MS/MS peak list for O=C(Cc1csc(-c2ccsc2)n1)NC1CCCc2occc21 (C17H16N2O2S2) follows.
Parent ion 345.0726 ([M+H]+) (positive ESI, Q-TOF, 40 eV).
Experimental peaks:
121.065 | 1.00 C8H9O+; 179.994 | 0.14 C8H6NS2+; 103.055 | 0.09 C8H7+; 93.070 | 0.08 C7H9+; 91.054 | 0.07 C7H7+; 77.039 | 0.06 C6H5+; 207.989 | 0.03 C9H6NOS2+
Ion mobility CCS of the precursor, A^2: 184.3
